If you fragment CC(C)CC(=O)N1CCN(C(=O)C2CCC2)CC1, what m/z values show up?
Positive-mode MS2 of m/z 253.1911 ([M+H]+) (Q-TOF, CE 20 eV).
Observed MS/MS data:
x: [87.093,169.135,171.150,253.192]
int: [30,100,73,11]
